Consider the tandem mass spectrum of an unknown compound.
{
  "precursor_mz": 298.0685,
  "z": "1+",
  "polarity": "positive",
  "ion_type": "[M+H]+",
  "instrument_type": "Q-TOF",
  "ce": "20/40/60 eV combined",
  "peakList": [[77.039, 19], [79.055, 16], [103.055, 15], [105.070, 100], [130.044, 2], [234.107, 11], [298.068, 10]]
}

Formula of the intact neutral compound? C12H15N3O2S2
Propose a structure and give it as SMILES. CCc1nnc(NS(=O)(=O)CCc2ccccc2)s1
